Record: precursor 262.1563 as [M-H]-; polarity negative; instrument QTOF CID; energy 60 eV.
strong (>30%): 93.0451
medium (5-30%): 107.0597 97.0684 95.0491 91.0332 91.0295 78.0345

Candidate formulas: C14H21N3O2 (+0.8 ppm), C7H21N9S (-1.8 ppm), C11H22FN3O3 (-3.6 ppm), C12H26NO3P (-5.5 ppm); 7 CHNOPSFCl formulas within 10 ppm. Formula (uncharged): C14H21N3O2. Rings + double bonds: 6. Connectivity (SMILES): CNC(=O)c1cccnc1NCC1(O)CCCCC1.
